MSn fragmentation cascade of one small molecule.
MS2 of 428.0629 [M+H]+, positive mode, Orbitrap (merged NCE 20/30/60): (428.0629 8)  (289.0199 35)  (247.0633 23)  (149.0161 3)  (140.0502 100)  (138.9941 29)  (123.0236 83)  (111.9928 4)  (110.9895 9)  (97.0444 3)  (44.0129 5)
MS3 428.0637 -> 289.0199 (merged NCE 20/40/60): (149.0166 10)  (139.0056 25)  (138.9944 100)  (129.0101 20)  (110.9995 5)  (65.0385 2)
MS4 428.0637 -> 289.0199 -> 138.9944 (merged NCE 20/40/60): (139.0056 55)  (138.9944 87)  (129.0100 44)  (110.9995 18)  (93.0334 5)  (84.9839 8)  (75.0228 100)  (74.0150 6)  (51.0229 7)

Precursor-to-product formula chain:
C21H16ClFN3O2S+ -(C7H6FNO)-> C14H10ClN2OS+ -(C7H6N2S)-> C7H4ClO+
Predicted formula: C21H15ClFN3O2S. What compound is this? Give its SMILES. O=C(Nc1ccc(NC(=S)NC(=O)c2ccccc2F)cc1)c1cccc(Cl)c1. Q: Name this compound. 3-chloro-N-[4-({[(2-fluorobenzoyl)amino]carbothioyl}amino)phenyl]benzamide.
